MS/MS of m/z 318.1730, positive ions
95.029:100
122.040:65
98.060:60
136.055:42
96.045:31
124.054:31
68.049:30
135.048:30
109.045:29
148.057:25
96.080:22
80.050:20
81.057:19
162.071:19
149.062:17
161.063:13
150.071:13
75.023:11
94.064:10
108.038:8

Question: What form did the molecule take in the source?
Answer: [M+H]+
Question: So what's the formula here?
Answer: C16H20FN5O
Question: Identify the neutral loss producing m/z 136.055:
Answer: C8H14N4O
Question: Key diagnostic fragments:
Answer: 109.045 = fluorobenzyl
Question: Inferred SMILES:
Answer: Cc1c(C(=O)N2CCN(c3cccc(F)c3)CC2C)nnn1C
Question: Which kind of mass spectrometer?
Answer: Bruker timsTOF Pro 2
Question: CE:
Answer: 60 eV
Question: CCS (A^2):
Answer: 173.6
